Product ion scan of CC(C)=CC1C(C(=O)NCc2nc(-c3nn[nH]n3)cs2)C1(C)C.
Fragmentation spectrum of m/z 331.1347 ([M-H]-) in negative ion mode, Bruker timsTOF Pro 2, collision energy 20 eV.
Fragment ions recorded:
83.9906 12
92.0250 4
132.0327 4
166.0210 9
217.0929 5
232.1161 4
303.1282 56
331.1348 100
CCS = 202.3
